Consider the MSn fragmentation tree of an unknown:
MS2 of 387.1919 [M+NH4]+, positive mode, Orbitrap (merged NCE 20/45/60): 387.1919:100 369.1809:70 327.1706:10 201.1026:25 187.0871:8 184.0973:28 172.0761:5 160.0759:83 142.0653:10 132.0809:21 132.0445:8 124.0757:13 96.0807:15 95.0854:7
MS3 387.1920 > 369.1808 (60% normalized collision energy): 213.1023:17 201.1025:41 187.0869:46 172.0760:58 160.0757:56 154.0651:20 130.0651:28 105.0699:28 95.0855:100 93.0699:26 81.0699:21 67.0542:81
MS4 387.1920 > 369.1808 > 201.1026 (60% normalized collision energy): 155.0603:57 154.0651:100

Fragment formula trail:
C21H27N2O5+ -(H2O)-> C21H25N2O4+
Chemical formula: C21H23NO5
Biosynthetic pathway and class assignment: Alkaloids; Tyrosine alkaloids
State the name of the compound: Fumaritridine
Any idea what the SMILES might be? COc1cc2c(cc1O)C1(OC)Cc3ccc4c(c3C1N(C)CC2)OCO4
List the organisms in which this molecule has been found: Fumaria rostellata
